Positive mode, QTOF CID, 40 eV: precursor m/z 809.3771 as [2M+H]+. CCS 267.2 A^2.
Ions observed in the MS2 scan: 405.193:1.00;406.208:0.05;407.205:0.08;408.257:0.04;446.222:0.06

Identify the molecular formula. C23H24N4O3. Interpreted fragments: 405.193 C23H25N4O3+.
